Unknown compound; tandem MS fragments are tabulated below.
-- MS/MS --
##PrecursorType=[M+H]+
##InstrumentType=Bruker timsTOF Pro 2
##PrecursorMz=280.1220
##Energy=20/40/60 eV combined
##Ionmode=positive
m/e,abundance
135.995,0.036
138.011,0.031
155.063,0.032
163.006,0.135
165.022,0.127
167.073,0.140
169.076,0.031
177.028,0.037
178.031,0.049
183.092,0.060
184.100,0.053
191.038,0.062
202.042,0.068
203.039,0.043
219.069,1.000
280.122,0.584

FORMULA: C14H18ClN3O
GROUPS: alcohol; secondary amine; aniline nitrogen; nitrile; benzene ring; piperidine; aryl chloride
SMILES: C1CN(c2ccc(Cl)cc2C#N)CCC1NCCO
